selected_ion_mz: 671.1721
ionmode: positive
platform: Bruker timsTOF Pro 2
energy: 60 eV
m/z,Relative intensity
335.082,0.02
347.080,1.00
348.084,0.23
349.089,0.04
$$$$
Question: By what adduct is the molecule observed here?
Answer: [2M+Na]+
Question: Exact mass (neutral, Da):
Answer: 324.0910
Question: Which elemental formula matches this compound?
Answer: C18H13FN2O3
Question: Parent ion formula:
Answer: C36H26F2N4NaO6+
Question: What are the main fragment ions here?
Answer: 347.080 C18H13FN2NaO3+
Question: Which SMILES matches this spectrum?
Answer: O=C(O)Cc1cccc(NC(=O)c2cc(F)cc3cccnc23)c1
